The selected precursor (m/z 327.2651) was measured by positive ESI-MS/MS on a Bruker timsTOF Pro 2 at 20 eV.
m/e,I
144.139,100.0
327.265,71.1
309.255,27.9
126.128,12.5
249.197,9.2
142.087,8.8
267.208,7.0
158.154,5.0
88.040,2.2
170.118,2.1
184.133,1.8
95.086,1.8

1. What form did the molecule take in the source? [M+H]+
2. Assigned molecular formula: C18H34N2O3
3. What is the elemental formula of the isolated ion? C18H35N2O3+
4. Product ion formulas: 309.255 C18H33N2O2+; 249.197 C15H25N2O+; 144.139 C8H18NO+; 142.087 C7H12NO2+; 126.128 C8H16N+
5. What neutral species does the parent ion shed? H2O (water) to 309.255
6. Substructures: alcohol, urea
7. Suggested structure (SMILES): CC(C)OC1CCC(NC(=O)N(C)CC2CCCCC2O)CC1
